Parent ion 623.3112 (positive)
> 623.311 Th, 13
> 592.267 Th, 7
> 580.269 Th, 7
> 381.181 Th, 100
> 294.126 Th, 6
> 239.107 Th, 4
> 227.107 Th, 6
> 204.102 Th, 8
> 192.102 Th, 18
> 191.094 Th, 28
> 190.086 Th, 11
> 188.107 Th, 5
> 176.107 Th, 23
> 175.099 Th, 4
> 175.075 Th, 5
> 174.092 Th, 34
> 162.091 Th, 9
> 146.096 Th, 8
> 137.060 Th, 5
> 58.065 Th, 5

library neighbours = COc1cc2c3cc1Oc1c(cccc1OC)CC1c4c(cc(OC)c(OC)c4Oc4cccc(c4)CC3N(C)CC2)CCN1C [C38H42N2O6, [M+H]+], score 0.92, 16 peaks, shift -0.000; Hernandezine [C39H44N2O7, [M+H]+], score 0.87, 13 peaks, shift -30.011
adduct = [M+H]+
formula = C38H42N2O6
neutral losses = CH5N (methylamine) to 592.267
smiles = COc1ccc2cc1Oc1ccc(cc1)CC1c3cc(c(OC)cc3CCN1C)Oc1c(OC)c(OC)cc3c1C(C2)N(C)CC3
name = Pheanthine
reported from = Stephania cephalantha, Stephania tetrandra, Triclisia patens and 39 more
instrument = Orbitrap ID-X
collision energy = NCE 45
